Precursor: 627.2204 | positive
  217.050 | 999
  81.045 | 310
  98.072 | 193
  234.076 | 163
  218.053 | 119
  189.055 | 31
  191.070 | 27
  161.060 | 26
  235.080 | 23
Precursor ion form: [2M+H]+
Mass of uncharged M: 313.1063
So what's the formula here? C16H15N3O4
Precursor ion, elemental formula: C32H31N6O8+
Assign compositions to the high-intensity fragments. 234.076 C12H12NO4+; 217.050 C12H9O4+; 189.055 C11H9O3+; 98.072 C4H8N3+; 81.045 C4H5N2+
2D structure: COc1ccc2c(CC(=O)NCc3cc[nH]n3)cc(=O)oc2c1
MS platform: Bruker timsTOF Pro 2
CE: 60 eV
Collision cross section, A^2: 224.7
